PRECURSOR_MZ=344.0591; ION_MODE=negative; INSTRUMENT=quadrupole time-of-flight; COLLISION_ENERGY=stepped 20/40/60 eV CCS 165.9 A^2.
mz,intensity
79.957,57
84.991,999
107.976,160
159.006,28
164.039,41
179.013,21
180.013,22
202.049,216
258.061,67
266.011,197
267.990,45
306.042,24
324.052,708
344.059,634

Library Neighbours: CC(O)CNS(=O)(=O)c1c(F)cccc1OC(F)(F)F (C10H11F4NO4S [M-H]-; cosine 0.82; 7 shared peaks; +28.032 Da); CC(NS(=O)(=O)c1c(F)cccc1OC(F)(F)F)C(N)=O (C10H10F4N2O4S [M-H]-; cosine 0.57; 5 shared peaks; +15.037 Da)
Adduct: [M-H]-
Neutral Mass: 345.0658
Formula: C12H15F4NO4S
Neutral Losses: FH (hydrogen fluoride) to 324.052
Smiles: FC(F)(F)Oc1cccc(F)c1S(=O)(=O)NCCC(O)CC
